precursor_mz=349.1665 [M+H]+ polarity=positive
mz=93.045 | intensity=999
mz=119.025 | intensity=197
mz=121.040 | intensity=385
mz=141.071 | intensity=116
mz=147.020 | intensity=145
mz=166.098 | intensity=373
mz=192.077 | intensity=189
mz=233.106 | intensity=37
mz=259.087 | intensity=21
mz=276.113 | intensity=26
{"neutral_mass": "348.1586", "formula": "C20H20N4O2", "fragments": "166.098 C8H12N3O+, 121.040 C6H5N2O+, 93.045 C5H5N2+", "groups": "amide; urea; benzene ring; pyridine", "smiles": "CN(C)C(=O)c1cc(NC(=O)NCc2ccc3ccccc3c2)ccn1", "instrument": "Bruker timsTOF Pro 2", "collision_energy": "40 eV", "ccs": "186.3"}
